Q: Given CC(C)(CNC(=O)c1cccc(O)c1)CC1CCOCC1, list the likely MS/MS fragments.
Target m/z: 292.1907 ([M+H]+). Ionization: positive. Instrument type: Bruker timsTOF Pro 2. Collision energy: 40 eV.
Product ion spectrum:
mz,intensity,formula
69.0702,21,C5H9+
77.0389,38,C6H5+
81.0701,46,C6H9+
93.0338,320,C6H5O+
95.0493,133,C6H7O+
95.0858,38,C7H11+
121.0287,999,C7H5O2+
138.0551,84,C7H8NO2+
Collision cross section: 175.0
